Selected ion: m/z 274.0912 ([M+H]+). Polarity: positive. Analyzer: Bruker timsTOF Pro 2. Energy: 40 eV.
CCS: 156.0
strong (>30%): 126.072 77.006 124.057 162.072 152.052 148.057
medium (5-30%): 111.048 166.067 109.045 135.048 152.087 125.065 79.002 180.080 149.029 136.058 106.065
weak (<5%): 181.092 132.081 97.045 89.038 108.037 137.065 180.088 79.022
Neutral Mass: 273.0835
Fragments: 126.072 C7H9FN+; 124.057 C7H7FN+; 77.006 C2H5OS+
Diagnostic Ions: 109.045 = fluorobenzyl
Formula: C12H16FNO3S
Smiles: CCS(=O)(=O)C(C)C(=O)Nc1cc(F)ccc1C
